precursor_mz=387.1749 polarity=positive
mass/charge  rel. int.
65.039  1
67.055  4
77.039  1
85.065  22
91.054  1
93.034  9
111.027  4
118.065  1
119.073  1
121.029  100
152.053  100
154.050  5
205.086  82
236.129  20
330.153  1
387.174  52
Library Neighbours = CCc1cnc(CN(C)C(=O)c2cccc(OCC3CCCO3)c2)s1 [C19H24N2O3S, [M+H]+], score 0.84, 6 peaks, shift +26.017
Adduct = [M+H]+
Formula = C21H26N2O3S
Fragments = 236.129 C13H18NO3+; 205.086 C12H13O3+; 152.053 C8H10NS+; 121.029 C7H5O2+; 85.065 C5H9O+
Smiles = CN(Cc1nc2c(s1)CCCC2)C(=O)c1ccc(OCC2CCCO2)cc1
Name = N-methyl-4-[(oxolan-2-yl)methoxy]-N-[(4,5,6,7-tetrahydro-1,3-benzothiazol-2-yl)methyl]benzamide
Instrument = Bruker timsTOF Pro 2
Collision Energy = stepped 20/40/60 eV
Ccs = 205.0
